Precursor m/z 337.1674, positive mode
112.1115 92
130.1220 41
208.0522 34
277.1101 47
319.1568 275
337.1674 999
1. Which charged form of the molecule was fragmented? [M+H]+
2. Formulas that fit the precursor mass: C18H25ClN2O2 (-1.0 ppm), C16H29FO2S2 (+2.4 ppm), C10H22FN8O2P (+4.1 ppm); 21 CHNOPSFCl formulas within 5 ppm
3. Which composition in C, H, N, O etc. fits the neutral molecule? C18H25ClN2O2
4. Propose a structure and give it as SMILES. CC(O)CC1CCCN1C(=O)C1CCN(c2ccccc2Cl)C1
5. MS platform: Orbitrap ID-X
6. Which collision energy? 20% (normalized)
